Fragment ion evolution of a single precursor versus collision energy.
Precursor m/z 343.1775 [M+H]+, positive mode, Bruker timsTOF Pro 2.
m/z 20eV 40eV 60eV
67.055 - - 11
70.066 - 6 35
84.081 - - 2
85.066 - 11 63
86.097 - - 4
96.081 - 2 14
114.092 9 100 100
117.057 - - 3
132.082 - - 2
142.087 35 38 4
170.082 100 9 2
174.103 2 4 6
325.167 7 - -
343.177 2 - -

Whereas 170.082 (C8H12NO3+) is the most intense fragment under gentle conditions, 114.092 (C6H12NO+) prevails under harsh ones.
Which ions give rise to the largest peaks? 170.082 C8H12NO3+, 142.087 C7H12NO2+, 114.092 C6H12NO+, 96.081 C6H10N+, 85.066 C5H9O+, 70.066 C4H8N+, 67.055 C5H7+
So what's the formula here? C18H22N4O3
Structure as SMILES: Cc1ccccc1-c1cc(NC(=O)CN2CCCCC(O)C2=O)[nH]n1
